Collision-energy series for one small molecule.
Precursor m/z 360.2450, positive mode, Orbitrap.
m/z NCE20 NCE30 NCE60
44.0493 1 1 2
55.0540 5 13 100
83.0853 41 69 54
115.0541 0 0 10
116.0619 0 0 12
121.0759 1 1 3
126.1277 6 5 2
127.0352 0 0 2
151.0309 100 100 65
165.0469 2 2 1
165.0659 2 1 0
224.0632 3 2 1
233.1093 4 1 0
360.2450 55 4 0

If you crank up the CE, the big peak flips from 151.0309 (C9H8Cl+) to 55.0540 (C4H7+).
Which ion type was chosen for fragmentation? [M+H]+. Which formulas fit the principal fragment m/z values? 151.0309 C9H8Cl+; 116.0619 C9H8+; 115.0541 C9H7+; 83.0853 C6H11+; 55.0540 C4H7+. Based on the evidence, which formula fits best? C23H34ClN. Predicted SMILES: CCN(CC=Cc1ccc(C2CCCCC2)c(Cl)c1)C1CCCCC1.
